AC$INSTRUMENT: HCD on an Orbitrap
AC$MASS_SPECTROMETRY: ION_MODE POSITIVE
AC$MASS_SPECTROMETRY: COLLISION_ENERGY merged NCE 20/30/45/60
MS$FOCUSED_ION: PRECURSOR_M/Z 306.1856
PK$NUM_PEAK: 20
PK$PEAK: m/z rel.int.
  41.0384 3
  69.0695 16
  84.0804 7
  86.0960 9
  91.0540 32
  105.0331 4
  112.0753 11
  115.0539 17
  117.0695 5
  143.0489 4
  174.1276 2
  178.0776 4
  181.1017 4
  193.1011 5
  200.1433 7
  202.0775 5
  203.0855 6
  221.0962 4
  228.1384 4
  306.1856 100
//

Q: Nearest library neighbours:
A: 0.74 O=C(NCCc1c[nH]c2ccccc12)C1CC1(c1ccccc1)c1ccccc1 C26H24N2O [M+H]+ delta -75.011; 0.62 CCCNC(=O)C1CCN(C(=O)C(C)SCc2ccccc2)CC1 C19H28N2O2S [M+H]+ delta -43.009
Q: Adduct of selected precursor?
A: [M+H]+
Q: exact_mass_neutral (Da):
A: 305.1780
Q: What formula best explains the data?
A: C21H23NO
Q: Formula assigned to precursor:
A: C21H24NO+
Q: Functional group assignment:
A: amide; benzene ring; piperidine
Q: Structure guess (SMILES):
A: O=C(C1CC1(c1ccccc1)c1ccccc1)N1CCCCC1
Q: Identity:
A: 1-[(2,2-diphenylcyclopropyl)carbonyl]piperidine
